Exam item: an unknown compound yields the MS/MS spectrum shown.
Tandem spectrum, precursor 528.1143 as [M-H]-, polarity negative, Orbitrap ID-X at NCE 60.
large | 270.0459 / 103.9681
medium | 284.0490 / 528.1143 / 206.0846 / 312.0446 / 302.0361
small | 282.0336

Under [M-H]-, neutral M equals 528.1143 + 1.0073 = 529.1216 Da.
Mass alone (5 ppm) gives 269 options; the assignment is C29H24ClN3O3S, error -2.1 ppm, RDBE 19.
Sub-formulas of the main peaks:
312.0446 C15H10N3O3S-, loss of C14H13Cl
282.0336 C14H8N3O2S-, loss of C15H15ClO
103.9681 CN2O2S-, loss of C28H23ClNO
Annotation: Cc1ccc(CN(Cc2ccc(-c3ccccc3S(=O)(=O)NC#N)cc2)C(=O)c2ccccc2Cl)cc1, C29H24ClN3O3S
